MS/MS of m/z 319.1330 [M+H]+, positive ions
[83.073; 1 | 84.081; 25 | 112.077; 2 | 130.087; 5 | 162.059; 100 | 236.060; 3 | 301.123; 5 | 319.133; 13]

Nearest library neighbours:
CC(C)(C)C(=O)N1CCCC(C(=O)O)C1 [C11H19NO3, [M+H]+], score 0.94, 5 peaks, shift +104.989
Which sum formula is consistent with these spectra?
C13H22N2O5S
What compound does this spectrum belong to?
1-(1-methanesulfonylpiperidine-2-carbonyl)piperidine-3-carboxylic acid
SMILES:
CS(=O)(=O)N1CCCCC1C(=O)N1CCCC(C(=O)O)C1
MS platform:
Bruker timsTOF Pro 2
Which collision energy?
20/40/60 eV combined
CCS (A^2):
164.3
